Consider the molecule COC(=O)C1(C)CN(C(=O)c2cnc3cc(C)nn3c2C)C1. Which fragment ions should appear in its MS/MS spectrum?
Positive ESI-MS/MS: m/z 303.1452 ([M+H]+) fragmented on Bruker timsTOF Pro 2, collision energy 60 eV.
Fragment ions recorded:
large at m/z 78.0345 [C5H4N+]; 105.0453; 119.0607; 146.0717 [C8H8N3+].
medium at m/z 81.0453; 92.0500 [C6H6N+]; 93.0456; 108.0560; 110.0717; 131.0482; 174.0663 [C9H8N3O+].
small at m/z 66.0345 [C4H4N+].
